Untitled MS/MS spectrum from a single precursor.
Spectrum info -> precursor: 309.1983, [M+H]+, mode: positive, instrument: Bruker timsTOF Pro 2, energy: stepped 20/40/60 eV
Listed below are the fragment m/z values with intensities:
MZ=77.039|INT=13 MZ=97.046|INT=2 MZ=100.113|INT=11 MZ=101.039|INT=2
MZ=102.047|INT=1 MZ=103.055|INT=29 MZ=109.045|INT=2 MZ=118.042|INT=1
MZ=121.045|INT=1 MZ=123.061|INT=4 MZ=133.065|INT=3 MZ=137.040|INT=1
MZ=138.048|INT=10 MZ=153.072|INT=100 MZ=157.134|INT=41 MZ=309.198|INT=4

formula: C17H25FN2O2
smiles: COc1cccc(F)c1C(C)NCC(=O)N1CCCC(C)C1
